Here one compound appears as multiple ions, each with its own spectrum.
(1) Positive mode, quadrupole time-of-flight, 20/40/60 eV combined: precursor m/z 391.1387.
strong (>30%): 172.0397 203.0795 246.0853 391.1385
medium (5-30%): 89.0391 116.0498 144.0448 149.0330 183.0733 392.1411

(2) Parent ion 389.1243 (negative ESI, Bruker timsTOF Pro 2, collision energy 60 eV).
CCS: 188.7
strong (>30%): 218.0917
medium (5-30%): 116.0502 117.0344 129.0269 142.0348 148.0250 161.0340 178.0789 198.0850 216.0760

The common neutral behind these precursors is 390.1314 from 391.1387 as [M+H]+, 390.1316 from 389.1243 as [M-H]-.
{"formula": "C19H17F3N4O2", "fragments": "from the [M-H]- precursor, 218.0917 C9H11F3N3-, 198.0850 C9H10F2N3-, 178.0789 C9H9FN3-, 161.0340 C6H4F3N2-, 148.0250 C5H3F3N2-", "smiles": "O=C(c1ocnc1-c1ccccc1)N1CCCC(c2ncc(C(F)(F)F)[nH]2)C1", "name": "1-(4-phenyl-1,3-oxazole-5-carbonyl)-3-[5-(trifluoromethyl)-1H-imidazol-2-yl]piperidine"}
